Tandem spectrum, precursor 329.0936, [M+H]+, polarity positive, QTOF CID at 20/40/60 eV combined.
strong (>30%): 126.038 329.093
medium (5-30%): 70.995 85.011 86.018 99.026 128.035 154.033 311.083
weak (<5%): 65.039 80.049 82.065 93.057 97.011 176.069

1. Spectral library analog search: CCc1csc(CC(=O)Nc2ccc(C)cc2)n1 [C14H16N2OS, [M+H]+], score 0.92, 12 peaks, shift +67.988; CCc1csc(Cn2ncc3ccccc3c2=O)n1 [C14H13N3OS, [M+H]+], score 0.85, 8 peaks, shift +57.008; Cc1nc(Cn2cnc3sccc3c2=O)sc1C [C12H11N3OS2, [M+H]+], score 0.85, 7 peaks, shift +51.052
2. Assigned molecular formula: C15H15F3N2OS
3. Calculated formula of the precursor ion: C15H16F3N2OS+
4. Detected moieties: amide; benzene ring; thiazole; trifluoromethyl
5. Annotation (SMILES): CCc1csc(CC(=O)Nc2ccc(C)c(C(F)(F)F)c2)n1
